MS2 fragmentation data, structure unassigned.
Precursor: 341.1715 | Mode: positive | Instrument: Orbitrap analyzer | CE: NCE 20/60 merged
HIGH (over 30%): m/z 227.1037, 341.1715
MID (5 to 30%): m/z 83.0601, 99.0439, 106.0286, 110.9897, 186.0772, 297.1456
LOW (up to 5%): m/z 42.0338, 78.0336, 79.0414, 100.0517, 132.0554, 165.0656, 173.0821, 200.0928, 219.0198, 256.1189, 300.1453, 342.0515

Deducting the [M+H]+ adduct from the precursor gives 341.1715 - 1.0073 = 340.1642 Da.
Mass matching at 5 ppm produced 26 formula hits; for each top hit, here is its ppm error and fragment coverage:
C13H25FN2O7 -1.0 ppm, 68%
C17H20N6O2 -1.6 ppm, 86%
C14H29FN2O2S2 -3.6 ppm, 66%
C10H25FN8S2 +4.3 ppm, 53%
m/z 173.0821 fits C9H9N4+ from C17H20N6O2 but has no sub-formula in C13H25FN2O7.
Formula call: C17H20N6O2 | -1.6 ppm | RDBE 11
Breaking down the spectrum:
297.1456 C15H17N6O+, loss of C2H4O
227.1037 C11H11N6+, loss of C6H10O2
186.0772 C9H8N5+, loss of C8H13NO2
99.0439 C5H7O2+, loss of C12H14N6
83.0601 C4H7N2+, loss of C13H14N4O2
Fragment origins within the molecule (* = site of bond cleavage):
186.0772 *c1cc(-n2ccnc2*)n2nccc2n1
83.0601 *n1ccnc1C
What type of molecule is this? Organoheterocyclic compounds > Azaspirodecane derivatives
Best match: Cc1nccn1-c1cc(N2CCC3(CC2)OCCO3)nc2ccnn12 [C17H20N6O2]
